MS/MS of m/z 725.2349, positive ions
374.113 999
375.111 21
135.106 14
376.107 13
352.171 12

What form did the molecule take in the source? [2M+Na]+. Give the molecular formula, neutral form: C18H22ClNO4. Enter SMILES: O=C(O)C1CC2CCCCC2N1Cc1cc(Cl)c2c(c1)OCCO2. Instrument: Bruker timsTOF Pro 2. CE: 20/40/60 eV combined. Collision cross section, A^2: 262.7.
